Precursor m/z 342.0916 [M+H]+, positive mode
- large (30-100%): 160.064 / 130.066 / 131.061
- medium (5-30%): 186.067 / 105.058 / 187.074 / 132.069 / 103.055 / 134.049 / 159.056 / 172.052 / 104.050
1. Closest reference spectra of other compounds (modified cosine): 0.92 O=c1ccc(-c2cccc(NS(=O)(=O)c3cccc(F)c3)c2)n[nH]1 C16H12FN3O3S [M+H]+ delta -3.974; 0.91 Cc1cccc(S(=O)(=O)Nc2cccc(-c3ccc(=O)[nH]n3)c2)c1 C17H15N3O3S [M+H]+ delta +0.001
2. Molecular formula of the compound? C17H15N3O3S
3. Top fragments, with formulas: 186.067 C10H8N3O+
4. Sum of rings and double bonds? 12
5. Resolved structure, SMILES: Cc1ccc(S(=O)(=O)Nc2cccc(-c3ccc(=O)[nH]n3)c2)cc1
6. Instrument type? Bruker timsTOF Pro 2
7. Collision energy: 60 eV
8. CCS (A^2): 183.4
